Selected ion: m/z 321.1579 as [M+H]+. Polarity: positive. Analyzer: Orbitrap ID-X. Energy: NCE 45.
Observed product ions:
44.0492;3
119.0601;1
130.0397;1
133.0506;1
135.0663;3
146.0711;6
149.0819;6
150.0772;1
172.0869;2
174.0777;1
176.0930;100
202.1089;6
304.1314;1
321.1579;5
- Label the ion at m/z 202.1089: C10H12N5+
- What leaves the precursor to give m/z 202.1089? C6H5N3
- Which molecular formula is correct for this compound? C16H16N8
- Functional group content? nitrile, pyridine, piperazine, imidazole, pyrimidine
- Candidate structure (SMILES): Cn1cnc2c(N3CCN(c4cnccc4C#N)CC3)ncnc21
